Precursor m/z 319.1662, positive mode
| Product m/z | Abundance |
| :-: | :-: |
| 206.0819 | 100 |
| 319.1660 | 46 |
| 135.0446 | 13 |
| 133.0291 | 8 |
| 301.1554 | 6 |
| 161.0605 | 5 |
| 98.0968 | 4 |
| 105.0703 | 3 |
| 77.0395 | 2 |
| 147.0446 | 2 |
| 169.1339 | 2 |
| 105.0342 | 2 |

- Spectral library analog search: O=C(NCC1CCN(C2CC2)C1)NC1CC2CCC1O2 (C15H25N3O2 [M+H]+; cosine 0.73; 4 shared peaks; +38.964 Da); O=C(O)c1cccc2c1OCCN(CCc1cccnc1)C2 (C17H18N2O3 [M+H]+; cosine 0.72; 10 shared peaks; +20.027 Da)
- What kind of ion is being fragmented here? [M+H]+
- Formulas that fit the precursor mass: C17H22N2O4 (+3.0 ppm), C12H20F2N6O2 (-8.4 ppm), C8H21F3N8S (+8.6 ppm); 35 CHNOPSFCl formulas within 10 ppm
- Formula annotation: C17H22N2O4
- Peak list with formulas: 301.1554 C17H21N2O3+; 206.0819 C11H12NO3+; 161.0605 C10H9O2+; 135.0446 C8H7O2+; 133.0291 C8H5O2+; 105.0703 C8H9+; 98.0968 C6H12N+
- Which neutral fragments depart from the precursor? H2O (water) to 301.1554
- Functional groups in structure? carboxylic acid; amide; tertiary amine; benzene ring; piperidine
- Top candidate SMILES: O=C(O)c1cccc2c1OCCN(CC(=O)N1CCCCC1)C2
- Instrument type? Bruker timsTOF Pro 2
- CE: 20/40/60 eV combined
- CCS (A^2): 177.2
